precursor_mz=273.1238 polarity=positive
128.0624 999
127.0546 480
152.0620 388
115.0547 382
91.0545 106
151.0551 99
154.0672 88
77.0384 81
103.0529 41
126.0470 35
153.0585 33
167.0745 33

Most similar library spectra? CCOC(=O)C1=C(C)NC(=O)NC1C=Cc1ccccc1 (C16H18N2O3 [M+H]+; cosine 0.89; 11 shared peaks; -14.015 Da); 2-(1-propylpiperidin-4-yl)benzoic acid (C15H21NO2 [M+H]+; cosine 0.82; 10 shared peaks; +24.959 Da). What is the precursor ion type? [M+H]+. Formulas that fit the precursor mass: C15H16N2O3 (+1.6 ppm), C12H17FN2O4 (-2.6 ppm), C7H20N4O5S (+4.0 ppm), C8H21FN4OS2 (+9.0 ppm); 27 CHNOPSFCl formulas within 10 ppm. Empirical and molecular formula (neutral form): C15H16N2O3. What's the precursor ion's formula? C15H17N2O3+. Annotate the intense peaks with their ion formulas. 152.0620 C12H8+, 151.0551 C12H7+, 115.0547 C9H7+, 91.0545 C7H7+, 77.0384 C6H5+. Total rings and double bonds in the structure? 9. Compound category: Diazines. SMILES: COC(=O)C1=C(C)NC(=O)NC1C=Cc1ccccc1. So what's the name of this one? methyl 6-methyl-2-oxo-4-(2-phenylethenyl)-1,2,3,4-tetrahydropyrimidine-5-carboxylate. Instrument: Bruker timsTOF Pro 2. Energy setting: 60 eV. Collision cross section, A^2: 170.8.
